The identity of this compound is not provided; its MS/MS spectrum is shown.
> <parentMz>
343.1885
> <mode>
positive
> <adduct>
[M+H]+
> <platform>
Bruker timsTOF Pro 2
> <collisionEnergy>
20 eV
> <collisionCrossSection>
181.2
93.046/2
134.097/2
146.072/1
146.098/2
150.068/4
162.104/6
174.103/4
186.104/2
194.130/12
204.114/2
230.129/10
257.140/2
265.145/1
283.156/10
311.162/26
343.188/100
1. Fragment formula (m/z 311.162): C16H19N6O+
2. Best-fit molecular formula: C17H22N6O2
3. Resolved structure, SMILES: COCc1n[nH]c(C2CN(C(=O)c3cc(C)ncn3)CC2C2CC2)n1
